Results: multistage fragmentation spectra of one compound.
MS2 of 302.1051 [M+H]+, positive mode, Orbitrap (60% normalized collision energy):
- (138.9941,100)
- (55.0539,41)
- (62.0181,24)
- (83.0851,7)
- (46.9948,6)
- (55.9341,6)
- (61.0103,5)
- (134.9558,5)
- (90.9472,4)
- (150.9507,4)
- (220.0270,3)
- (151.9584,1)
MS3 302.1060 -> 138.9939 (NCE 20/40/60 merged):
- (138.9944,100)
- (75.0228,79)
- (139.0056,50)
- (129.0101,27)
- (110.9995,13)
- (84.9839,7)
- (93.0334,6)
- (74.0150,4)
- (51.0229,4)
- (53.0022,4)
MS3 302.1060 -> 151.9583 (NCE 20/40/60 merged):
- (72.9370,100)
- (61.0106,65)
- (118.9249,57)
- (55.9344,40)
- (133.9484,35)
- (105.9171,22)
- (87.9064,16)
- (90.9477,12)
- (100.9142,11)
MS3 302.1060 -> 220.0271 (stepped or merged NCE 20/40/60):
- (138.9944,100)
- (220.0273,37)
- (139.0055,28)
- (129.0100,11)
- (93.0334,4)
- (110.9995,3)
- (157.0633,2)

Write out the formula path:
C16H17ClN3O+ -(C6H10)-> C10H7ClN3O+
FORMULA	C16H16ClN3O
SMILES	N#Cc1nc(-c2ccccc2Cl)oc1NC1CCCCC1
